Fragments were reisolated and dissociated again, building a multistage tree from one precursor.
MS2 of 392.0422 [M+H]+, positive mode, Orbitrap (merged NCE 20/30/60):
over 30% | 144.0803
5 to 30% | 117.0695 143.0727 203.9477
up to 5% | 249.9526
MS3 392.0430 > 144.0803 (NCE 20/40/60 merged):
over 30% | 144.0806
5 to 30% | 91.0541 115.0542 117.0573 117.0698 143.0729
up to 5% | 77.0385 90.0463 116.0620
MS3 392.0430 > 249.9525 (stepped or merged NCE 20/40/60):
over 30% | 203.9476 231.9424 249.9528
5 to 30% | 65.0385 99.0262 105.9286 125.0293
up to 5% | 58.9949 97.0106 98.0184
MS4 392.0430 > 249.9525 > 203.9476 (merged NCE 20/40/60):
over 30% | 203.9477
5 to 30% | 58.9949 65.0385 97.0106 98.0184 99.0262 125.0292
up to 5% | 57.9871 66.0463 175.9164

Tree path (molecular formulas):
C17H19BrN3OS+ -(C7H9BrN2OS)-> C10H10N+
formula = C17H18BrN3OS
class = Organoheterocyclic compounds > Indoles and derivatives > Indoles
smiles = CC(C)c1sc(Br)nc1C(=O)NCCc1c[nH]c2ccccc12
